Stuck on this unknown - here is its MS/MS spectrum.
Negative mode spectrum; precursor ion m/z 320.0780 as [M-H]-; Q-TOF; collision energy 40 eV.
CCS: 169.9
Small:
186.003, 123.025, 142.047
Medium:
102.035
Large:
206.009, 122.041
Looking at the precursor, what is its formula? C13H16F2NO4S-. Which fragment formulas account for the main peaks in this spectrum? 206.009 C7H6F2NO2S-. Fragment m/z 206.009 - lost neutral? C6H10O2. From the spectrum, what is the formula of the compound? C13H17F2NO4S. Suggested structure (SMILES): CCC(C)(CNS(=O)(=O)c1ccc(C(F)F)cc1)C(=O)O.
